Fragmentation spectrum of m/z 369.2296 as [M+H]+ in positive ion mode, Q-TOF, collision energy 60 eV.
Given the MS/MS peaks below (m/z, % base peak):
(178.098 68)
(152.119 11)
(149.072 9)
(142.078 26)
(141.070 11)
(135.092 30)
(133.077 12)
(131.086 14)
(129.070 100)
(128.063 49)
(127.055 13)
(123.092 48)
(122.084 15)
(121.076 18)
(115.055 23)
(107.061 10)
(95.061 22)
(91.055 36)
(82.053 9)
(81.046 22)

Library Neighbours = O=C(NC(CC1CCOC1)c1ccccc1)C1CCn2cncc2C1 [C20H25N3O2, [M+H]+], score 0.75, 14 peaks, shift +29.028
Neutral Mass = 368.2212
Formula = C21H28N4O2
Precursor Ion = C21H29N4O2+
Fragments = 178.098 C9H12N3O+, 129.070 C10H9+, 128.063 C10H8+
Smiles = O=C(NC(CC1CCOC1)c1ccccc1)N1CCCC(c2ncc[nH]2)C1
